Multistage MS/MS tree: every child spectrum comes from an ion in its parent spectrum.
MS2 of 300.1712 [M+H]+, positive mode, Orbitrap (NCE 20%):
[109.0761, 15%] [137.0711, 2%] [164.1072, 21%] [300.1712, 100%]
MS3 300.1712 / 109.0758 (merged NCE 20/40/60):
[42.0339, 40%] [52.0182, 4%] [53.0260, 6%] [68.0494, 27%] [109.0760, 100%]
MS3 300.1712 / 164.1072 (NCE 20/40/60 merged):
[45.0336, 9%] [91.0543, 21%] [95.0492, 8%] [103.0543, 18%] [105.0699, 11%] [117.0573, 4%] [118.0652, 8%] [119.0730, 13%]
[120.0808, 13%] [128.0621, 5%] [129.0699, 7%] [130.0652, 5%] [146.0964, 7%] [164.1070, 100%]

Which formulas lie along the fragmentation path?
C17H22N3O2+, minus C11H13NO2 gives C6H9N2+
C17H22N3O2+, minus C7H8N2O gives C10H14NO+
FORMULA: C17H21N3O2
SMILES: Cc1n[nH]c(C)c1CC(=O)N1CCOC(c2ccccc2)C1
